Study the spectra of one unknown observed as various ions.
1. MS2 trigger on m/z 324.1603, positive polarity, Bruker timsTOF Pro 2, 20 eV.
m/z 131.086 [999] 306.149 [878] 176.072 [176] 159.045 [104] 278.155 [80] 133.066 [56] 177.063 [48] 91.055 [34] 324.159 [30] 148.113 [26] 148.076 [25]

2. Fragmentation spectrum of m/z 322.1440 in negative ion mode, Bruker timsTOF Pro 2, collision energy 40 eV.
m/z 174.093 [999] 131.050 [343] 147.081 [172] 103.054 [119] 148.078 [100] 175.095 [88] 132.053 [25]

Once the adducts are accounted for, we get 323.1530 from 324.1603 as [M+H]+, 323.1513 from 322.1440 as [M-H]-.
Based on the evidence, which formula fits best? C20H21NO3. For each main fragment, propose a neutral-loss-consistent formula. from the [M-H]- precursor, 174.093 C11H12NO-; 148.078 C9H10NO-; 131.050 C9H7O-; 103.054 C8H7-. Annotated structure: O=C(CCc1ccccc1C(=O)O)NC1CC(c2ccccc2)C1.
